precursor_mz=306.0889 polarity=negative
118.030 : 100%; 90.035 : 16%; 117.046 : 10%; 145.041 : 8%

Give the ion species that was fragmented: [M-H]-. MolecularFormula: C17H13N3O3. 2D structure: c12ccccc1N(C(=O)COc1ccccc1C#N)CC(=O)N2. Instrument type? Bruker timsTOF Pro 2. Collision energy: 60 eV. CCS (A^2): 170.2.
